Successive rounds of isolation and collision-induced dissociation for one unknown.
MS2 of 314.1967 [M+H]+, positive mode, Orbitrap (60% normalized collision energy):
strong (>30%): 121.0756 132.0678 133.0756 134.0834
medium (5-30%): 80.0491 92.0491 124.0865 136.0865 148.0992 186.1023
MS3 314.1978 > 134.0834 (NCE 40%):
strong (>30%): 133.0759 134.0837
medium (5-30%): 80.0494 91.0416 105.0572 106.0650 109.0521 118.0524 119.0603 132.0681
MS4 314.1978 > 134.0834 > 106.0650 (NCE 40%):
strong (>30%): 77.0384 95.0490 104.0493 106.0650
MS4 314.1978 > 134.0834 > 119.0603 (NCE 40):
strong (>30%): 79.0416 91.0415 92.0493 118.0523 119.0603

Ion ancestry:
C17H24N5O+ -(C9H14N3O)-> C8H10N2+ -(CH2N)-> C7H8N+
C17H24N5O+ -(C9H14N3O)-> C8H10N2+ -(CH3)-> C7H7N2+
Question: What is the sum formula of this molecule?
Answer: C17H23N5O
Question: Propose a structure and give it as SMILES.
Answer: Cc1cnc(NCc2ccnc(N3CCOC(C)C3)c2)nc1C
